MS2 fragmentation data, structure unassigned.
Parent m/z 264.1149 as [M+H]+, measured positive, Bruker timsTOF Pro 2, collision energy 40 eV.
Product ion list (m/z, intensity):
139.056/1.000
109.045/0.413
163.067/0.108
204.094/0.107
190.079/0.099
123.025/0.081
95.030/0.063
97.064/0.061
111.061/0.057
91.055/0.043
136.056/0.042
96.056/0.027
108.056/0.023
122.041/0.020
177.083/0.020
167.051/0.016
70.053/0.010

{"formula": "C13H14FN3O2", "smiles": "COC(=O)C(Nc1cnn(C)c1)c1ccc(F)cc1", "name": "methyl 2-(4-fluorophenyl)-2-[(1-methyl-1H-pyrazol-4-yl)amino]acetate"}
